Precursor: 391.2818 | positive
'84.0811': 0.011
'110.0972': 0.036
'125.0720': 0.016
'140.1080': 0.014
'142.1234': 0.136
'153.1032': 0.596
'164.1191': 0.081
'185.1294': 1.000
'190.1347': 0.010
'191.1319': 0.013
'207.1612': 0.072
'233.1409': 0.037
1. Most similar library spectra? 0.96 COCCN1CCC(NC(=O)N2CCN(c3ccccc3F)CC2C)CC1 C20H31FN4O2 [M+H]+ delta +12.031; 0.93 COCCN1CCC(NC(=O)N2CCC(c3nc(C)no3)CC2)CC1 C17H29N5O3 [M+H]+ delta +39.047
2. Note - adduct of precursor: [M+H]+
3. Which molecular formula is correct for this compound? C20H34N6O2
4. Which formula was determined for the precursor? C20H35N6O2+
5. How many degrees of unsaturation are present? 7
6. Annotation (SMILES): COCCN1CCC(NC(=O)N2CCN(c3nccc(C(C)C)n3)CC2)CC1
7. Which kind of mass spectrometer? Bruker timsTOF Pro 2
8. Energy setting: 40 eV
9. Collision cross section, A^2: 206.3
